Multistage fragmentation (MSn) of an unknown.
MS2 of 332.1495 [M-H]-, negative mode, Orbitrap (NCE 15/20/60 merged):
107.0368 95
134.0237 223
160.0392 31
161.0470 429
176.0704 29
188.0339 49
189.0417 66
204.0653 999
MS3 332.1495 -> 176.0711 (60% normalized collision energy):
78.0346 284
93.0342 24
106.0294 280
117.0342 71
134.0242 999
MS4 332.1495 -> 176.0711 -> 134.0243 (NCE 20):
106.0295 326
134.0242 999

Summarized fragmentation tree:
C18H22NO5- -(C8H12O3)-> C10H10NO2- -(C3H6)-> C7H4NO2-
formula	C18H23NO5
class	Benzene and substituted derivatives / Anilides
name	N-(4-methoxyphenyl)-7,7-dimethyl-2-oxo-1,8-dioxaspiro[4.5]decane-4-carboxamide
smiles	COc1ccc(NC(=O)C2CC(=O)OC23CCOC(C)(C)C3)cc1
